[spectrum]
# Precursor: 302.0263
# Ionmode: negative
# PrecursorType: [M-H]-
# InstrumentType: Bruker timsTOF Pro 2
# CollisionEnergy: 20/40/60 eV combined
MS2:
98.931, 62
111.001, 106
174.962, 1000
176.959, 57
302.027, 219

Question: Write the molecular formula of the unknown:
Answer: C12H14ClNO4S
Question: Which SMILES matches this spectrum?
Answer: O=C(O)C1CCCCN1S(=O)(=O)c1ccccc1Cl
